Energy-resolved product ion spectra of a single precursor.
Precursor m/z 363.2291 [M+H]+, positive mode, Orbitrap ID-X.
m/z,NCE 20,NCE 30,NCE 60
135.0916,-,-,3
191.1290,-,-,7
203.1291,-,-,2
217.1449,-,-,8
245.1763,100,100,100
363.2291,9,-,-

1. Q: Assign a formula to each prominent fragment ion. 245.1763 C14H21N4+
2. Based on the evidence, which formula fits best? C21H26N6
3. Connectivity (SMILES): c1ccc2ncn(CC3CCCN3c3cc(N4CCCCC4)ncn3)c2c1
